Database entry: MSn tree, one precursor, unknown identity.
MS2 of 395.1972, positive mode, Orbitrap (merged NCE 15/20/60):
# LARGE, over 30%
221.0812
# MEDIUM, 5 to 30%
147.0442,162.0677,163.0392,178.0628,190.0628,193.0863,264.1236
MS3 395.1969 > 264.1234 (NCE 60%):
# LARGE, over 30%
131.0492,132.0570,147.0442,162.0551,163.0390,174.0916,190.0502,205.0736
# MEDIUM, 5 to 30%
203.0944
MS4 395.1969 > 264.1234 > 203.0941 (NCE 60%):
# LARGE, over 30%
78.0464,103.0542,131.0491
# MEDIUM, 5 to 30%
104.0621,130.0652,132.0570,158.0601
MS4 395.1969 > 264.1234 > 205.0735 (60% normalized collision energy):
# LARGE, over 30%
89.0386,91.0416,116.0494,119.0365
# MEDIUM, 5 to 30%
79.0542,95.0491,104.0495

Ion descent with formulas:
C23H27N2O4+ -(C9H9N)-> C14H18NO4+ -(C2H5O2)-> C12H13NO2+
C23H27N2O4+ -(C9H9N)-> C14H18NO4+ -(C3H7O)-> C11H11NO3+
Question: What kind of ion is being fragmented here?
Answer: [M+H]+
Question: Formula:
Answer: C23H26N2O4
Question: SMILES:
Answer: COc1cc(C=CC(=O)NCCn2c(C)cc3ccccc32)cc(OC)c1OC
Question: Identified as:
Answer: TG4-155
